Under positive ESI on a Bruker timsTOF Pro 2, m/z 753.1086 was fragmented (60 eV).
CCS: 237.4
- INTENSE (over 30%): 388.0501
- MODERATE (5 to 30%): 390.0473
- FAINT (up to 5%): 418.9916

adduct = [2M+Na]+
neutral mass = 365.0601
formula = C16H16ClN3O3S
precursor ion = C32H32Cl2N6NaO6S2+
